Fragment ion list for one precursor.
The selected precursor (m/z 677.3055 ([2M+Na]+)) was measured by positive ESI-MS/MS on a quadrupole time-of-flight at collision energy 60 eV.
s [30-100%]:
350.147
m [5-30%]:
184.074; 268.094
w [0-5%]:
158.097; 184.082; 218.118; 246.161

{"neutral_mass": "327.1583", "precursor_ion": "C36H42N6NaO6+", "fragments": "350.147 C18H21N3NaO3+; 218.118 C13H16NO2+; 184.074 C10H11NNaO+", "formula": "C18H21N3O3", "rdbe": "10", "groups": "amide; benzene ring; morpholine", "smiles": "c1(C)cccc(C(=O)N2CCOC(C)C2c2nc(C3CC3)no2)c1"}
